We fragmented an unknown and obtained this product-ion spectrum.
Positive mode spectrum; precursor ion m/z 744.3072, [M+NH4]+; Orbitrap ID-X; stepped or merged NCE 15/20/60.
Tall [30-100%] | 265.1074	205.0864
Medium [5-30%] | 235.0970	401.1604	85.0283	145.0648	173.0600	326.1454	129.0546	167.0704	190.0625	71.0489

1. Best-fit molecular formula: C34H46O17
2. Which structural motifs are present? phenol, alcohol, methoxy, glycoside, benzene ring
3. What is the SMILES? COc1cc(C2OCC3C(c4cc(OC)c(O)c(OC)c4)OCC23)cc(OC)c1OC1OC(CO)C(O)C(O)C1OC1OC(C)C(O)C(O)C1O
